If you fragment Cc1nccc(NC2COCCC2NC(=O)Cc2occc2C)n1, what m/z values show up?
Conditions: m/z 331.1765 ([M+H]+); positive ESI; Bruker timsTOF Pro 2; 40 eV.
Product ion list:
STRONG (>30%): 83.0500 [C5H7O+], 95.0496 [C6H7O+], 110.0719 [C5H8N3+], 122.0718 [C6H8N3+], 162.1030 [C9H12N3+], 164.0824 [C8H10N3O+], 192.1138 [C10H14N3O+], 209.1405 [C10H17N4O+], 235.1196 [C11H15N4O2+]
MEDIUM (5-30%): 100.0763 [C5H10NO+], 174.1034 [C10H12N3+], 313.1664 [C17H21N4O2+]
Collision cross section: 181.9
